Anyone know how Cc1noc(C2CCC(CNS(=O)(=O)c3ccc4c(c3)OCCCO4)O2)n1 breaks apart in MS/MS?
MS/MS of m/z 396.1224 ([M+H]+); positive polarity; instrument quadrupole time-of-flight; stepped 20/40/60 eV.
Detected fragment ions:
large (30-100%): 396.123 [C17H22N3O6S+], 149.061 [C9H9O2+], 213.022 [C9H9O4S+], 107.014 [C6H3O2+]
medium (5-30%): 246.055, 197.028 [C9H9O3S+], 165.055, 177.067
